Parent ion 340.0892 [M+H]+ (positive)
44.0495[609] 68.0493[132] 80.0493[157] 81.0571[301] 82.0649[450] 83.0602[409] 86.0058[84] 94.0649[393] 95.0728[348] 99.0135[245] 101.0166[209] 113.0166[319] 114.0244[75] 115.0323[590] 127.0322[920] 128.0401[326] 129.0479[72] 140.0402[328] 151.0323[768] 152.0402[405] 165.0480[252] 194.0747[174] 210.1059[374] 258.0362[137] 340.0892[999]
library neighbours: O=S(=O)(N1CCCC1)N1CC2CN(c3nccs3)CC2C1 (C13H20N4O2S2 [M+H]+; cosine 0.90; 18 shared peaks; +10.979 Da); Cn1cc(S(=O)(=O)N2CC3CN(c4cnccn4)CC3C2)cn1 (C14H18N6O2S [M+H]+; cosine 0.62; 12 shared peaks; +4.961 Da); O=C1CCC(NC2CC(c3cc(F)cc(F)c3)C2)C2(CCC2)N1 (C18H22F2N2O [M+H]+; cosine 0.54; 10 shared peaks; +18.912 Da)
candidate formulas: C13H17N5O2S2 (-1.3 ppm), C23H14ClN (+1.3 ppm), C9H17ClF3N3O5 (+3.1 ppm); 47 CHNOPSFCl formulas within 5 ppm
formula: C13H17N5O2S2
fragments: 151.0323 C7H7N2S+; 127.0322 C5H7N2S+; 115.0323 C4H7N2S+; 82.0649 C5H8N+; 44.0495 C2H6N+
groups: sulfonamide; pyrrolidine; imidazole; thiazole
smiles: Cn1ccnc1S(=O)(=O)N1CC2CN(c3nccs3)CC2C1
name: 2-{5-[(1-methyl-1H-imidazol-2-yl)sulfonyl]-octahydropyrrolo[3,4-c]pyrrol-2-yl}-1,3-thiazole
instrument: Orbitrap ID-X
collision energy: NCE 45%
